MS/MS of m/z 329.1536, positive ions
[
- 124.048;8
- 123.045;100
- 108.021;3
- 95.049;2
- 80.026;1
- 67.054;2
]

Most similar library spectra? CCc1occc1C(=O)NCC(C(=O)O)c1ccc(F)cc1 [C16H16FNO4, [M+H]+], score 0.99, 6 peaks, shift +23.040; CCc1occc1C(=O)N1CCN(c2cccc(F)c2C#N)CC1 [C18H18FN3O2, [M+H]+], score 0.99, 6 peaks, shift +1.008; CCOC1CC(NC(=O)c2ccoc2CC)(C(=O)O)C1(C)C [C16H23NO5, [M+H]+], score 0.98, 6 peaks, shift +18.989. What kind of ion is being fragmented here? [M+H]+. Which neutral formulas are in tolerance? C15H22ClFN4O (-0.9 ppm), C15H24N2O4S (+2.0 ppm), C17H26Cl2N2 (-3.0 ppm); 50 CHNOPSFCl formulas within 10 ppm. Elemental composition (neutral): C15H24N2O4S. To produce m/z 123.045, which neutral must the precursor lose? C8H18N2O2S. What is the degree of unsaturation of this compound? 5. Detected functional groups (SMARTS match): amide, sulfonamide, piperidine, furan. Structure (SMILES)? CCCS(=O)(=O)NC1CCN(C(=O)c2ccoc2CC)CC1. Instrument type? Bruker timsTOF Pro 2. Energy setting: 40 eV. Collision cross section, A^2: 175.4.
